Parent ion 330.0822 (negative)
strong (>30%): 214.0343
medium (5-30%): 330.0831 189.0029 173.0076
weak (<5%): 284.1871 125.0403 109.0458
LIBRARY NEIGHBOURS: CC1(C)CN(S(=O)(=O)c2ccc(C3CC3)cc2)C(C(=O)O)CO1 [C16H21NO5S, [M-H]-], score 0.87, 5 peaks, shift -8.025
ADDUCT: [M-H]-
CANDIDATE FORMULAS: C14H18FNO5S (+1.5 ppm), C11H19F2NO6S (-1.9 ppm), C7H13ClF3N9O (+3.3 ppm), C10H18FNO10 (-6.0 ppm), C11H18N5O3PS (+8.1 ppm); 63 CHNOPSFCl formulas within 10 ppm
FORMULA: C14H18FNO5S
FRAGMENTS: 214.0343 C9H9FNO2S-; 173.0076 C7H6FO2S-
SMILES: c1cc(C)c(F)cc1S(=O)(=O)N1CC(C)(C)OCC1C(=O)O
NAME: 4-(3-fluoro-4-methylbenzenesulfonyl)-6,6-dimethylmorpholine-3-carboxylic acid
INSTRUMENT: Bruker timsTOF Pro 2
COLLISION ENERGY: 20 eV
CCS: 173.9
